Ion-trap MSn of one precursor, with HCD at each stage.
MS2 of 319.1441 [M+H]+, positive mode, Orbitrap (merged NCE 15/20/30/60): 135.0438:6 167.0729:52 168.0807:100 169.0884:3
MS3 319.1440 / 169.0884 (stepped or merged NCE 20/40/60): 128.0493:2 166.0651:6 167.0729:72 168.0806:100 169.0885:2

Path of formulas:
C20H19N2O2+, minus C8H8NO2 gives C12H11N+
Formula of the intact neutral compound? C20H18N2O2. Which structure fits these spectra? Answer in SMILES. COc1ccc(C(=O)NN(c2ccccc2)c2ccccc2)cc1.
